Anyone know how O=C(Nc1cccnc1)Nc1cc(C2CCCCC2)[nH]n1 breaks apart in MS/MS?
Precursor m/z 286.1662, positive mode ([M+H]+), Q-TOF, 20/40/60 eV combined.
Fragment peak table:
mass/charge | RelativeIntensity | ion
78.035 | 0.037 | C5H4N+
84.056 | 0.157 | C3H6N3+
95.061 | 0.188 | C5H7N2+
110.035 | 0.044 | C4H4N3O+
121.040 | 0.427 | C6H5N2O+
166.134 | 1.000 | C9H16N3+
192.113 | 0.113 | C10H14N3O+
286.167 | 0.297 | C15H20N5O+
Ion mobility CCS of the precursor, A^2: 177.8
